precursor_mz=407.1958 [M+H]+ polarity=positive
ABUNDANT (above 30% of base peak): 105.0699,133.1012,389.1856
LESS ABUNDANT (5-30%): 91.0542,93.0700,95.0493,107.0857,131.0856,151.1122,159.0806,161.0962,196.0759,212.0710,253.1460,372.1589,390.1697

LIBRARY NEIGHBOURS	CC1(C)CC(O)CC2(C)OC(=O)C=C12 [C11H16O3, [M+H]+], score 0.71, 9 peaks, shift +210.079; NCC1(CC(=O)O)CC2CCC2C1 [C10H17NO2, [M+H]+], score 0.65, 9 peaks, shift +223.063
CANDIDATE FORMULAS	C20H30F3O3P (+0.1 ppm), C24H26N2O4 (-1.8 ppm), C11H31ClN8O4S (+1.9 ppm), C15H28FN6O4P (-2.1 ppm), C23H29F2O2P (+3.0 ppm); 52 CHNOPSFCl formulas within 5 ppm
FORMULA	C24H26N2O4
FRAGMENTS	389.1856 C24H25N2O3+, 372.1589 C24H22NO3+, 212.0710 C13H10NO2+, 133.1012 C10H13+, 131.0856 C10H11+, 105.0699 C8H9+, 93.0700 C7H9+, 91.0542 C7H7+
NEUTRAL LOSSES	H2O (water) to 389.1856
SMILES	NC(=O)c1cccc(Oc2ccc(NC(=O)C34CC5CC(CC(O)(C5)C3)C4)cc2)c1
INSTRUMENT	Orbitrap ID-X, MSn scans merged into one pseudo-MS2
COLLISION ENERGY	merged NCE 15/20/40/60
